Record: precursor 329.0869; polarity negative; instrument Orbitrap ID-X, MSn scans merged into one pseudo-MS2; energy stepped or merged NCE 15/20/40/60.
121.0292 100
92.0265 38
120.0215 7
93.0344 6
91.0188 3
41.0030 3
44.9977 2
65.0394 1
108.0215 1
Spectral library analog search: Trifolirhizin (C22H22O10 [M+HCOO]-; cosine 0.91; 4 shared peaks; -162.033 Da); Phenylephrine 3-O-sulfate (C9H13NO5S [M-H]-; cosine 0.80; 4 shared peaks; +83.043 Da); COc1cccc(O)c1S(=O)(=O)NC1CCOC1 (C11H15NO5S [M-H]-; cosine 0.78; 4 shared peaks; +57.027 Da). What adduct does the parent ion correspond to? [M+HCOO]-. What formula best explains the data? C13H16O7. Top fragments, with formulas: 121.0292 C7H5O2-, 120.0215 C7H4O2-, 92.0265 C6H4O-. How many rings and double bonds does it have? 6. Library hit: Helicide. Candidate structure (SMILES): O=Cc1ccc(OC2OC(CO)C(O)C(O)C2O)cc1.
